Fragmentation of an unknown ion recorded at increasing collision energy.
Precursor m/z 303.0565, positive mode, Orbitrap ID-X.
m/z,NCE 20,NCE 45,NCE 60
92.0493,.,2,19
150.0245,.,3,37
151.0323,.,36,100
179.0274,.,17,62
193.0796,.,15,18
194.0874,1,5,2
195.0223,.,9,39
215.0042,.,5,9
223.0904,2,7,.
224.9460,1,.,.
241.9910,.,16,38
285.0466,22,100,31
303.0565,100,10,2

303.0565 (C11H16N2O4PS+) is most intense at low collision energy but is overtaken by 151.0323 (C7H7N2S+) at high collision energy.
What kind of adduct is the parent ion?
[M+H]+
Which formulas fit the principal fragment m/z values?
285.0466 C11H14N2O3PS+; 241.9910 C8H7N2O3PS+; 193.0796 C10H13N2S+; 179.0274 C8H7N2OS+; 151.0323 C7H7N2S+; 150.0245 C7H6N2S+
Q: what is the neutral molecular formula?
C11H15N2O4PS
Molecule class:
Organoheterocyclic compounds > Azoles > Thiazoles
Identify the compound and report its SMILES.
CC(C)Cc1sc(N)nc1-c1ccc(P(=O)(O)O)o1
